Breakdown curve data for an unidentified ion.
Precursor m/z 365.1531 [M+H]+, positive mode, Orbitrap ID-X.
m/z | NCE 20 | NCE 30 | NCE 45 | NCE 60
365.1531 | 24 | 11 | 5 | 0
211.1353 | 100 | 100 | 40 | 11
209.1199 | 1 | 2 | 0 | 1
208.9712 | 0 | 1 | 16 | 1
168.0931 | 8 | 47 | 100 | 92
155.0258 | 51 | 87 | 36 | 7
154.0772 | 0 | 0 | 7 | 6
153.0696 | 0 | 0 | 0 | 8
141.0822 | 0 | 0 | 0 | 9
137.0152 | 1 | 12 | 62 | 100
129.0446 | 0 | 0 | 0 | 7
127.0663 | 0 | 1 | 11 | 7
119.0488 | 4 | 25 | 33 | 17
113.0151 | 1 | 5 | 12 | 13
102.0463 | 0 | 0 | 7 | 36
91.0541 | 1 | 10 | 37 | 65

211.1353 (C10H16FN4+) dominates at low energy and 137.0152 (C8H6Cl+) at high energy.
FORMULA	C18H22ClFN4O
SMILES	CCc1ncnc(N2CCN(C(CO)c3ccc(Cl)cc3)CC2)c1F
